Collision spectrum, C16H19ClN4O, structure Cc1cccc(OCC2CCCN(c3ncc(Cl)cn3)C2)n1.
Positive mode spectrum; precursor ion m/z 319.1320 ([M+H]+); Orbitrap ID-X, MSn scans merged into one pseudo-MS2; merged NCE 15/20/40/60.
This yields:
m/z       相対強度      帰属
75.9947   0.03
81.0697   0.03      C6H9+
85.9791   0.06
103.0056  0.03
114.0105  0.07
115.0057  0.04      C4H4ClN2+
129.0213  0.10
130.0166  0.05      C4H5ClN3+
131.0006  0.07
142.0165  0.05      C5H5ClN3+
156.0321  0.86      C6H7ClN3+
210.0793  1.00      C10H13ClN3+
